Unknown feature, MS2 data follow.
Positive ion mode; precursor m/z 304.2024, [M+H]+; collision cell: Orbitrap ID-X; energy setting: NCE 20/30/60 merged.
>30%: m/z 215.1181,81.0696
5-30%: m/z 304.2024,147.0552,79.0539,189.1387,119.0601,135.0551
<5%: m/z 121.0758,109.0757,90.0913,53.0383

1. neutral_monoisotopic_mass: 303.1947
2. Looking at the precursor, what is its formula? C17H26N3O2+
3. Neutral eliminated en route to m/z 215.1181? C4H11NO
4. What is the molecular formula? C17H25N3O2
5. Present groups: alcohol, aniline nitrogen, urea, benzene ring, piperidine, pyrrolidine
6. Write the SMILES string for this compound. CC(O)CCNC(=O)Nc1ccccc1N1CC2CCC1C2
